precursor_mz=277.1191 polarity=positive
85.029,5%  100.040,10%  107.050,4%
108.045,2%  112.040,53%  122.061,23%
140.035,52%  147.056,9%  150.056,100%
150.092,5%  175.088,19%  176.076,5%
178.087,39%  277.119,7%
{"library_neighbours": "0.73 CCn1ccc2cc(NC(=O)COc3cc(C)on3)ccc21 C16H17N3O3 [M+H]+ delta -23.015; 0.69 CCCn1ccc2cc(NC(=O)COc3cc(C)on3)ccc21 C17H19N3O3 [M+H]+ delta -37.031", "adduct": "[M+H]+", "formula": "C14H16N2O4", "smiles": "CCOc1ccc(NC(=O)COc2cc(C)on2)cc1", "instrument": "Bruker timsTOF Pro 2", "collision_energy": "20 eV", "ccs": "165.7"}
